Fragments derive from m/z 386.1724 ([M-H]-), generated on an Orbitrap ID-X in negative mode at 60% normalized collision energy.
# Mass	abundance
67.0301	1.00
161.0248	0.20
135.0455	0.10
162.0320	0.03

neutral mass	387.1794
candidate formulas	C19H31FNO2PS (-0.1 ppm), C11H27F2N9S2 (-0.6 ppm), C20H25N3O5 (+0.7 ppm), C15H26ClN7O3 (+2.9 ppm); 38 CHNOPSFCl formulas within 5 ppm
formula	C20H25N3O5
smiles	COc1cccc(CCC(=O)N2CCC(n3cc(C(=O)O)cn3)CC2)c1OC
